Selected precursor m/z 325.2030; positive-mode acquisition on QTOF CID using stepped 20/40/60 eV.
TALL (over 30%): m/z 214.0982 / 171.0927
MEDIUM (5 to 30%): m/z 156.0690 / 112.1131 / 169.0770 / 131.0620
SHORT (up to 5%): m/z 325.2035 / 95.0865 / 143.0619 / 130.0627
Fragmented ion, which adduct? [M+H]+. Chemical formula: C19H24N4O. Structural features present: urea, benzene ring, piperidine, imidazole. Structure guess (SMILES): N1(C(=O)NCc2nc3ccccc3n2C2CC2)CCCC2(CC2)C1. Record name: N-[(1-cyclopropyl-1H-1,3-benzodiazol-2-yl)methyl]-5-azaspiro[2.5]octane-5-carboxamide.
